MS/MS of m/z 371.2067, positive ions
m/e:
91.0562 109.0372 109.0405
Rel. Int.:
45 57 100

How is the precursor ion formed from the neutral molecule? [M+Na]+. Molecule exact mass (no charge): 348.2161. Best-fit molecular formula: C18H28N4O3. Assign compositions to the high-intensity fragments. 109.0405 C5H5N2O+, 109.0372 C3H6N2NaO+, 91.0562 C7H7+. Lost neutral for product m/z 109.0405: C13H23N2NaO2. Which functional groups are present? amide; tertiary amine; urea; benzene ring; piperazine. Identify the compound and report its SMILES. CCOc1ccccc1CN1CCN(C(=O)CNC(=O)NC)C(C)C1. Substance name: 1-(2-{4-[(2-ethoxyphenyl)methyl]-2-methylpiperazin-1-yl}-2-oxoethyl)-3-methylurea. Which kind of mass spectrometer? Bruker timsTOF Pro 2. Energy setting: 60 eV. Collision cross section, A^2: 267.5.
